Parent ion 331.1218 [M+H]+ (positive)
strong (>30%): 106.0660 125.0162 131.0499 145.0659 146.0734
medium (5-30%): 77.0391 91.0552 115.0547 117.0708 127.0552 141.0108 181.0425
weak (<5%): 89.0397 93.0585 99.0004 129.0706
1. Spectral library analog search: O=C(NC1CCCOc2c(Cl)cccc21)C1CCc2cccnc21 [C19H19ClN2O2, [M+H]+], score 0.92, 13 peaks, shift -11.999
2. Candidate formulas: C10H17F3N4O5 (-1.8 ppm), C18H19ClN2O2 (+3.1 ppm), C12H21ClF2N2O4 (-3.8 ppm), C15H19FO7 (+9.2 ppm); 65 CHNOPSFCl formulas within 10 ppm
3. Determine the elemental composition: C18H19ClN2O2
4. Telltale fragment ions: 125.0162 = chlorobenzyl; 91.0552 = benzyl/tropylium; 77.0391 = phenyl
5. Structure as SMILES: O=C(CCc1ccncc1)NC1CCCOc2cc(Cl)ccc21
6. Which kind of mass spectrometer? Bruker timsTOF Pro 2
7. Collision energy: 60 eV
